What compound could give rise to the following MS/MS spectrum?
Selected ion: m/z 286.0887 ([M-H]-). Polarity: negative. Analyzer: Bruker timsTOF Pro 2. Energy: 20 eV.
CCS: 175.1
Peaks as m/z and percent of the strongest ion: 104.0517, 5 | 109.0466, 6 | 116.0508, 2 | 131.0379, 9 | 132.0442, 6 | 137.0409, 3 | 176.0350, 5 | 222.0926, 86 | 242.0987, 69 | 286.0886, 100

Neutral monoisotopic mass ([M-H]-): 286.0887 + 1.0073 = 287.0960 Da
Elemental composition C16H14FNO3 (+0.7 ppm, RDBE 10), picked from 34 formulas within 10 ppm.
Given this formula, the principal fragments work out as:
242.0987 C15H13FNO-, loss of carbon dioxide (CO2)
222.0926 C15H12NO-, loss of CHFO2
176.0350 C9H6NO3-, loss of C7H7F
137.0409 C8H6FO-, loss of C8H7NO2
132.0442 C8H6NO-, loss of C8H7FO2
131.0379 C8H5NO-, loss of C8H8FO2
109.0466 C7H6F-, loss of C9H7NO3
Putative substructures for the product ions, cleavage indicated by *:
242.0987 *c1cccc(CNC(=O)c2cc(C)ccc2F)c1
222.0926 *c1cccc(CNC(=O)c2cc(C)ccc2*)c1
176.0350 *C(=O)NCc1cccc(C(=O)O)c1
137.0409 *C(=O)c1cc(C)ccc1F
Assigned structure Cc1ccc(F)c(C(=O)NCc2cccc(C(=O)O)c2)c1; molecular formula C16H14FNO3.
